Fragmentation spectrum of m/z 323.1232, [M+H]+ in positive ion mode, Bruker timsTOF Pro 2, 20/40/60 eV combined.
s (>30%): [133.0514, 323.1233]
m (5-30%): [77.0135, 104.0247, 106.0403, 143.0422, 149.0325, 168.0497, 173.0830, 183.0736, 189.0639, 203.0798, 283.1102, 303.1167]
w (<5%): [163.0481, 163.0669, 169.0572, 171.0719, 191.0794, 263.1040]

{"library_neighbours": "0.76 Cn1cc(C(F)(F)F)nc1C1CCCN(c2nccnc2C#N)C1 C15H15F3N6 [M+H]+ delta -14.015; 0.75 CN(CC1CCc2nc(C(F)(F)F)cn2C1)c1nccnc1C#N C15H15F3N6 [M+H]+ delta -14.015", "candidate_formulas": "C17H23O2PS (+0.9 ppm), C16H16F6 (+0.9 ppm), C14H13F3N6 (+1.7 ppm), C17H20FO3P (+7.8 ppm); 60 CHNOPSFCl formulas within 10 ppm", "formula": "C14H13F3N6", "precursor_ion": "C14H14F3N6+", "fragments": "303.1167 C14H13F2N6+; 203.0798 C9H10F3N2+; 183.0736 C9H9F2N2+; 133.0514 C6H5N4+; 106.0403 C5H4N3+", "smiles": "N#Cc1cnc(NCC2CCc3nc(C(F)(F)F)cn3C2)cn1"}
